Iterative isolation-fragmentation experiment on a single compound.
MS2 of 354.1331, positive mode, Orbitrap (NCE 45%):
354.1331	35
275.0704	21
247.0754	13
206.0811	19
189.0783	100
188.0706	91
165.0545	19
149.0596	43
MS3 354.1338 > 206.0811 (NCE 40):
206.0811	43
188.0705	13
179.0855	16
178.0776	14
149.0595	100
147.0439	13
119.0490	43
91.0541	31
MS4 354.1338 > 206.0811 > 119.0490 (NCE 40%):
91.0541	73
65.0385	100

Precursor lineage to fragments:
C20H20NO5+ -(C9H8O2)-> C11H12NO3+ -(C3H5NO2)-> C8H7O+
- Adduct: [M]+
- MolecularFormula: C20H20NO5+
- Inferred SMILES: C[N+]12CCc3cc4c(cc3C1(O)Cc1ccc3c(c1C2)OCO3)OCO4
- What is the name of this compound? Hydroprotopine
